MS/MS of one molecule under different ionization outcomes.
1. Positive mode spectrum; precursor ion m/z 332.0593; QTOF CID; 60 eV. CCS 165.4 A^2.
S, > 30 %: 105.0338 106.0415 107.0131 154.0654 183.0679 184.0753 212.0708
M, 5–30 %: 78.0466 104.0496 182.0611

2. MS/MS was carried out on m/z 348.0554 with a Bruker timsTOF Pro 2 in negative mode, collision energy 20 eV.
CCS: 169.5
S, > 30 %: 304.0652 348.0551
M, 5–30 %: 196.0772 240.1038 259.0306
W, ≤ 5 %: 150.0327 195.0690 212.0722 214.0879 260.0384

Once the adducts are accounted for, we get 349.0626 from 332.0593 as [M+H-H2O]+, 349.0627 from 348.0554 as [M-H]-.
{"formula": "C16H15NO6S", "fragments": "from the [M-H]- precursor, 304.0652 C15H14NO4S-, 260.0384 C13H10NO3S-", "smiles": "Cc1cccc(NS(=O)(=O)c2cccc3c2OCCO3)c1C(=O)O"}
